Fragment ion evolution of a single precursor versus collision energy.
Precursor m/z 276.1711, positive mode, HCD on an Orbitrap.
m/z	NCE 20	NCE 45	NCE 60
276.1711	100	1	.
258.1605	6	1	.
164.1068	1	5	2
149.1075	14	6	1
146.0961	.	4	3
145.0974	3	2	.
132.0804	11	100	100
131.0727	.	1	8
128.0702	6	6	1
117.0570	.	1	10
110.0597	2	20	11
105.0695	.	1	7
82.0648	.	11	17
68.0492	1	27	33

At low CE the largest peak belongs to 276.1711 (C15H22N3O2+); by high CE, 132.0804 (C9H10N+) is largest.
{"adduct": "[M+H]+", "formula": "C15H21N3O2", "smiles": "O=C(CC1CNCC1O)NCc1cncc2c1CCC2"}
